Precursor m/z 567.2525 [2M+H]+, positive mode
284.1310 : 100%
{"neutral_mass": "283.1233", "formula": "C15H14FN5", "instrument": "Bruker timsTOF Pro 2", "collision_energy": "20 eV", "ccs": "224.2"}
